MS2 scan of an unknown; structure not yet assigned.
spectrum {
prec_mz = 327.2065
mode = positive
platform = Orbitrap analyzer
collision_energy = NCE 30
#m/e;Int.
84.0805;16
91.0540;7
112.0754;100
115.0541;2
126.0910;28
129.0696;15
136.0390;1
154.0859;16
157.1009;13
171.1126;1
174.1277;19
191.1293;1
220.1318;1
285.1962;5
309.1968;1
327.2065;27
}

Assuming [M+H]+, subtracting the adduct gives 327.2065 - 1.0073 = 326.1992 Da for the neutral.
Candidates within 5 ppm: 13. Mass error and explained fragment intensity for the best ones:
C10H24F2N8O2 +0.6 ppm, 81%
C20H26N2O2 -0.6 ppm, 99%
C13H23FN8O +4.1 ppm, 91%
C17H27FN2O3 -4.1 ppm, 86%
A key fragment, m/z 154.0859, matches C8H12NO2+ derived from C20H26N2O2 and has no counterpart in C13H23FN8O.
In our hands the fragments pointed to C20H26N2O2: -0.6 ppm, RDBE 9.
MS2 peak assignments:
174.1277 C12H16N+, loss of C8H11NO2
154.0859 C8H12NO2+, loss of C12H15N
126.0910 C7H12NO+, loss of C13H15NO
112.0754 C6H10NO+, loss of C14H17NO
84.0805 C5H10N+, loss of C15H17NO2; tetrahydropyridinium (piperidine type)
Fragment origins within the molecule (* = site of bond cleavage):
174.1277 *N1CC2(CC(c3ccccc3)C2)C1
154.0859 *C(=O)C1CCN(C(C)=O)CC1
126.0910 *C1CCN(C(C)=O)CC1
84.0805 *C1CCN(*)CC1
Thus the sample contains 1-(4-{6-phenyl-2-azaspiro[3.3]heptane-2-carbonyl}piperidin-1-yl)ethan-1-one (C20H26N2O2), drawn as C1CN(C(C)=O)CCC1C(=O)N1CC2(CC(c3ccccc3)C2)C1.
Isomers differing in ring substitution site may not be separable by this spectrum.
